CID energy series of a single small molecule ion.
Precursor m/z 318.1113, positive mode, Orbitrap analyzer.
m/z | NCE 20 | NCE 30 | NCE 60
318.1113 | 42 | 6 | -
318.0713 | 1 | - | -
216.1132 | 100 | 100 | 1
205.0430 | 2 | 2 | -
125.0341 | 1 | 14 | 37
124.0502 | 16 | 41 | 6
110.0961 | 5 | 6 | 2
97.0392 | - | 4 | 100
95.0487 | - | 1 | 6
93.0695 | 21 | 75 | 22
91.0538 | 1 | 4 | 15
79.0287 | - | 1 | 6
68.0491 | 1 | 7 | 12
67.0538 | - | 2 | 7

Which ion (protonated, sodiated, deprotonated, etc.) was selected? [M+H]+. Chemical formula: C15H16ClN5O. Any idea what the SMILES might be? n1ccnc(C(=O)N2C3CCC2CC(n2cc(Cl)cn2)C3)c1.
